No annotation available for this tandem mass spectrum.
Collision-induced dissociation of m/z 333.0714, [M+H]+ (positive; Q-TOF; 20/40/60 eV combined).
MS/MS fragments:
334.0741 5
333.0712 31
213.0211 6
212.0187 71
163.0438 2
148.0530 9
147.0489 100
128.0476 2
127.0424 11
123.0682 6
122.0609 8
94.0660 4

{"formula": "C16H13FN2O3S", "smiles": "Cc1cccc(O)c1NS(=O)(=O)c1ccc(F)c2ncccc12"}
